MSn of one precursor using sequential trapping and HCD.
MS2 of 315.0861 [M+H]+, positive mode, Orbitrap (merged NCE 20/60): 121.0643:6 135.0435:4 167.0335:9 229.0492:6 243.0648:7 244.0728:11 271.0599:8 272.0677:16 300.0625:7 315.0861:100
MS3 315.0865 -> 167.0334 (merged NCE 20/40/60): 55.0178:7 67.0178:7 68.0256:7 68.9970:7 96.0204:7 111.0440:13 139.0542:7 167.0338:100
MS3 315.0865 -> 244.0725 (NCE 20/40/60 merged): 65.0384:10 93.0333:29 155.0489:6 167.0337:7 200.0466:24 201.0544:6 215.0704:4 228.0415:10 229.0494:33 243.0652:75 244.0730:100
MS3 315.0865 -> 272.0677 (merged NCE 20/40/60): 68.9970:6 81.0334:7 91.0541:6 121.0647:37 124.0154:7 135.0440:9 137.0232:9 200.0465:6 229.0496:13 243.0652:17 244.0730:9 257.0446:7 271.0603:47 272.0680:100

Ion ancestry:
C17H15O6+ -(C9H8O2)-> C8H7O4+
C17H15O6+ -(C2H3O)-> C15H12O5+
Formula: C17H14O6
Class: Phenylpropanoids and polyketides / Flavonoids
Smiles: COc1ccc(-c2oc3cc(OC)cc(O)c3c(=O)c2O)cc1
Name: Kaempferol-7,4'-dimethyl ether
